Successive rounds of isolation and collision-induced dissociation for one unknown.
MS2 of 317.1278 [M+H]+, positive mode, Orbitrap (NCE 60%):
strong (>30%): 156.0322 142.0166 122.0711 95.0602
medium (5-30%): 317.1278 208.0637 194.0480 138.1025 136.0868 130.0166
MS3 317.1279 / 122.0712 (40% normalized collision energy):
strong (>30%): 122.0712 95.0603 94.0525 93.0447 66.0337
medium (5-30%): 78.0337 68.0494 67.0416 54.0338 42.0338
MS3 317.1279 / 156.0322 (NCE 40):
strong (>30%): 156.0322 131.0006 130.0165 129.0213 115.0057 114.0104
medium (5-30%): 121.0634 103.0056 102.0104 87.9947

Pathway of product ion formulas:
C15H18ClN6+, minus C9H10ClN3 gives C6H8N3+
C15H18ClN6+, minus C9H11N3 gives C6H7ClN3+
Question: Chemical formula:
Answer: C15H17ClN6
Question: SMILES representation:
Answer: Cc1ccc(N2CC3CN(c4ncc(Cl)cn4)CC3C2)nn1
